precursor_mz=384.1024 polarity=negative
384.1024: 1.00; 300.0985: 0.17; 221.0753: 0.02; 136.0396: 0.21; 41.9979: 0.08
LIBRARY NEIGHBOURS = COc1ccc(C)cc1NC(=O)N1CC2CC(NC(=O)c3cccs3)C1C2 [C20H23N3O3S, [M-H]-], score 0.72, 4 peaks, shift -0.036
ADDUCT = [M-H]-
FORMULA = C19H19N3O4S
DIAGNOSTIC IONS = 41.9979 = cyanate
SMILES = O=C(NC1CC2CC1N(C(=O)Nc1ccc3c(c1)OCO3)C2)c1cccs1
INSTRUMENT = Orbitrap ID-X
COLLISION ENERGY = 20% (normalized)
